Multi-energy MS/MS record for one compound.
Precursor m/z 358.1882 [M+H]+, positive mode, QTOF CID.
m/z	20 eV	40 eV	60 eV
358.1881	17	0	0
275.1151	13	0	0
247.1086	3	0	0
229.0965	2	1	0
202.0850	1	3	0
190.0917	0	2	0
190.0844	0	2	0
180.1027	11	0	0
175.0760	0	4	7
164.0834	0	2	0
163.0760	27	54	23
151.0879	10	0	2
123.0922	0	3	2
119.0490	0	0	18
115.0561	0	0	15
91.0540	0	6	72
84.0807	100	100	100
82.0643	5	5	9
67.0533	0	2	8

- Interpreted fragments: 275.1151 C13H15N4O3+, 180.1027 C10H14NO2+, 163.0760 C10H11O2+, 119.0490 C8H7O+, 115.0561 C9H7+, 91.0540 C7H7+, 84.0807 C5H10N+
- What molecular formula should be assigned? C18H23N5O3
- Structure, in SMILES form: O=C(NCCc1ccc2c(c1)OCCO2)c1cn(C2CCNCC2)nn1
